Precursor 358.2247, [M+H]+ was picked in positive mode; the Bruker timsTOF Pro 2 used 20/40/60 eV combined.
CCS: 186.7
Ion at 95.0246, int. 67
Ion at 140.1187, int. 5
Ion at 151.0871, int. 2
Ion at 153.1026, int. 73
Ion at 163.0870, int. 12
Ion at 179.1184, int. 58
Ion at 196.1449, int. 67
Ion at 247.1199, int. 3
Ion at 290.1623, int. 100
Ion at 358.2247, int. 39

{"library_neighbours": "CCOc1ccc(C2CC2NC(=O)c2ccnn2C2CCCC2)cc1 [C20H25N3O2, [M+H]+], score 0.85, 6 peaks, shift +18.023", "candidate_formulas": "C13H33Cl2N7 (-0.1 ppm), C19H27N5O2 (+2.7 ppm), C13H29F2N5O4 (-3.7 ppm), C16H33F2NO3S (+7.0 ppm), C14H25F2N9 (-7.5 ppm); 29 CHNOPSFCl formulas within 10 ppm", "formula": "C19H27N5O2", "fragments": "290.1623 C14H20N5O2+; 196.1449 C10H18N3O+; 179.1184 C10H15N2O+; 163.0870 C9H11N2O+; 153.1026 C8H13N2O+; 140.1187 C7H14N3+; 95.0246 C4H3N2O+", "name": "(2S,3S)-1-(1-cyclopentyl-1H-pyrazole-5-carbonyl)-3-(5-ethyl-1,3,4-oxadiazol-2-yl)-2-methylpiperidine", "smiles": "CCc1nnc(C2CCCN(C(=O)c3ccnn3C3CCCC3)C2C)o1"}
